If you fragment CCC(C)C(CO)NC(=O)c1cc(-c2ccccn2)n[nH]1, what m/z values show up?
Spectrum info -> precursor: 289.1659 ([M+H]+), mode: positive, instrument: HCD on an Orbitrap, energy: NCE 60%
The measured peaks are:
55.0543|10 C4H7+
89.0386|10
116.0495|100
134.0602|14
172.0508|5 C9H6N3O+
190.0613|20
